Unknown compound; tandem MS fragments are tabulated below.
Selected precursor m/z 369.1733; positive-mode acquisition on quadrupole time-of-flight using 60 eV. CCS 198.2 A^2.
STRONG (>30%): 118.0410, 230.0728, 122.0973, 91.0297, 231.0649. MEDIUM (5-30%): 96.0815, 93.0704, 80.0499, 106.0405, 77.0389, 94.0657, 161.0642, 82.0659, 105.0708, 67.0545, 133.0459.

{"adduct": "[M+H]+", "formula": "C20H21FN4O2", "smiles": "Fc1ccc(Oc2ccc(-c3noc(CCC4CCNCC4)n3)cn2)cc1"}
